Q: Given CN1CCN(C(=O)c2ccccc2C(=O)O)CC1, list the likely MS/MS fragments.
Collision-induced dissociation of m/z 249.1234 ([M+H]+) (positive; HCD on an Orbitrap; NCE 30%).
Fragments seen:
minor (≤ 5 %): m/z 58.065 [C3H8N+] 133.028 [C8H5O2+]
moderate (5–30 %): m/z 231.113 [C13H15N2O2+] 174.055 [C10H8NO2+] 98.084 [C5H10N2+]
major (> 30 %): m/z 149.023 [C8H5O3+] 101.107 [C5H13N2+]
